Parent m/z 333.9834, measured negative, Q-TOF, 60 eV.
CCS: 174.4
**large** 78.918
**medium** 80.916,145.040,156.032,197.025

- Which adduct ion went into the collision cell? [M-H]-
- Formula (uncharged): C13H10BrN3O3
- Propose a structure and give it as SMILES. CCc1cc(-c2nc(-c3ccc(Br)o3)no2)cc(=O)[nH]1
- Which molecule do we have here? 4-[3-(5-bromofuran-2-yl)-1,2,4-oxadiazol-5-yl]-6-ethyl-1,2-dihydropyridin-2-one
